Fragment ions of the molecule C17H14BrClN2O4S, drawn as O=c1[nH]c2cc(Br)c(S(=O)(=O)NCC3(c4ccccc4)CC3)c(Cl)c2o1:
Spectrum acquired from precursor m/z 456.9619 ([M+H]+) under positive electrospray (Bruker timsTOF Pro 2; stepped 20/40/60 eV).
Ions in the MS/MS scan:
mz,intensity
91.054,39
102.046,4
103.053,16
103.057,10
129.070,9
131.086,100
132.083,3
147.104,4
Ion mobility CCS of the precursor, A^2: 181.3
